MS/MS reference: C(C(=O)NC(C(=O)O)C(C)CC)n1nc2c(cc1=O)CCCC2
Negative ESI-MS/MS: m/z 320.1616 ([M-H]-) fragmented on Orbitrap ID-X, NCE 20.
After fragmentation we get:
130.086 : 30 "C6H12NO2-";
139.087 : 3;
141.102 : 8;
149.071 : 5 "C8H9N2O-";
156.065 : 9 "C7H10NO3-";
191.081 : 4 "C10H11N2O2-";
320.160 : 100 "C16H22N3O4-"
